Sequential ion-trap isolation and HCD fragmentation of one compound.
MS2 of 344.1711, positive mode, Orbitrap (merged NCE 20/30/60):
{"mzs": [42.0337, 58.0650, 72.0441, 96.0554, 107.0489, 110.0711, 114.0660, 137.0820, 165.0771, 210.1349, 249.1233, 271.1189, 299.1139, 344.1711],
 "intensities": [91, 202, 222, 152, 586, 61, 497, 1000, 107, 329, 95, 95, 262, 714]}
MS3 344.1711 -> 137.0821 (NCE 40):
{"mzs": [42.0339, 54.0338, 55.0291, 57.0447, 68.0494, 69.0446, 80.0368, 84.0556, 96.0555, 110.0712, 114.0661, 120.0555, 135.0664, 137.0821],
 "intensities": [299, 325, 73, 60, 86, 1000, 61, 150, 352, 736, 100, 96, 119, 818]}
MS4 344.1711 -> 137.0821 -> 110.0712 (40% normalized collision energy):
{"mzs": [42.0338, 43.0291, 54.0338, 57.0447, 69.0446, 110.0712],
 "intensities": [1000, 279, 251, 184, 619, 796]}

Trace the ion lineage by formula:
C17H22N5O3+ -(C11H13NO3)-> C6H9N4+ -(CHN)-> C5H8N3+
1. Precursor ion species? [M+H]+
2. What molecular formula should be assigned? C17H21N5O3
3. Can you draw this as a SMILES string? Cc1nnc2n1CC(C(=O)N(C)C)N(C(=O)Cc1cccc(O)c1)C2
